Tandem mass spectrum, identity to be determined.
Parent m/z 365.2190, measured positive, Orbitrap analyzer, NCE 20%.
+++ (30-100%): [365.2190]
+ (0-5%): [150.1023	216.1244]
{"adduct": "[M+H]+", "formula": "C19H24N8", "smiles": "Cc1cc(C)n(-c2cc(N3CCN(c4ncnc(C)c4C)CC3)ncn2)n1"}
